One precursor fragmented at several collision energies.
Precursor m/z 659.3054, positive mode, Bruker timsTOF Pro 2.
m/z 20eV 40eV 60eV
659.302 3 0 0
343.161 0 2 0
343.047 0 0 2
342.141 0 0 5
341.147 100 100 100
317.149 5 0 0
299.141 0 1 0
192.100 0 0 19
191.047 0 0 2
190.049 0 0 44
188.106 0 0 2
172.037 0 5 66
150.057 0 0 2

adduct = [2M+Na]+
fragments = 341.147 C17H22N2NaO4+, 192.100 C9H15NNaO2+, 190.049 C10H8NO3+, 172.037 C8H7NNaO2+
formula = C17H22N2O4
smiles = Cc1ccn(CC(=O)N2C(C(=O)O)CC3CCCCC32)c(=O)c1
